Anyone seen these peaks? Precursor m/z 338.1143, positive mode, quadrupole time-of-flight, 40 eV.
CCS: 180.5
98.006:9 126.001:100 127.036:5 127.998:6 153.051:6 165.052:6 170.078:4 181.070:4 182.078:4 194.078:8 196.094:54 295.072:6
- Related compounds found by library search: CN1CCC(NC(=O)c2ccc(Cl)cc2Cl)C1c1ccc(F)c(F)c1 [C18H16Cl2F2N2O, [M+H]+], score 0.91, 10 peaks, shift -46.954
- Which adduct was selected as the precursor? [M+H]+
- Possible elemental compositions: C16H17F2N3OS (+2.9 ppm), C16H20FN3S2 (-3.7 ppm), C12H16N7O3P (+5.3 ppm), C14H21ClFNO5 (-6.5 ppm), C17H18F2NO2P (+8.0 ppm); 71 CHNOPSFCl formulas within 10 ppm
- Give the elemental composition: C16H17F2N3OS
- Give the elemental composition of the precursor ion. C16H18F2N3OS+
- Which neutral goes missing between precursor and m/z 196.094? C5H6N2OS
- Detected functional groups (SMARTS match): amide, tertiary amine, benzene ring, pyrrolidine, thiazole, aryl fluoride
- Putative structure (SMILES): Cc1ncsc1C(=O)NC1CCN(C)C1c1ccc(F)c(F)c1
